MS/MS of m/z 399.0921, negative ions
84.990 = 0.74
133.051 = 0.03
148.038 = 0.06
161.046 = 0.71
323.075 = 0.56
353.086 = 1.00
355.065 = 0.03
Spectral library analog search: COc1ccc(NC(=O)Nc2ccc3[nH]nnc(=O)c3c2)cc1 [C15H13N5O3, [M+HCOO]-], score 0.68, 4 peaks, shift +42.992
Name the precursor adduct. [M+HCOO]-
Mass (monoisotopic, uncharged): 354.0940
Formulas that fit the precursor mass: C15H13F3N4O3 (-0.2 ppm), C14H21Cl2F5 (-0.4 ppm), C12H22F4O3S2 (-2.1 ppm); 60 CHNOPSFCl formulas within 5 ppm
Predicted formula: C15H13F3N4O3
Which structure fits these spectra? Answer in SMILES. Cc1noc2ncnc(NC(CO)c3ccccc3OC(F)(F)F)c12
MS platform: Orbitrap ID-X
Collision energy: stepped or merged NCE 15/20/60
